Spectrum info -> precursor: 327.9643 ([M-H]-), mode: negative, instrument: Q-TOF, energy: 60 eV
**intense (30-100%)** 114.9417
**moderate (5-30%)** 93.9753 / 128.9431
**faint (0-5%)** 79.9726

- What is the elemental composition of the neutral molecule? C10H13Cl2NO3S2
- Inferred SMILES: COCC(NS(=O)(=O)c1cc(Cl)sc1Cl)C1CC1
